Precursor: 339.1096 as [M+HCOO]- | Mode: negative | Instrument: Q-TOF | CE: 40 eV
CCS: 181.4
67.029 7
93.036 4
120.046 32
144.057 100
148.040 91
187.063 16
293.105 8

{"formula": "C16H14N4O2", "smiles": "O=C(NCc1cccc(O)c1)c1ccc(-n2cccn2)nc1"}
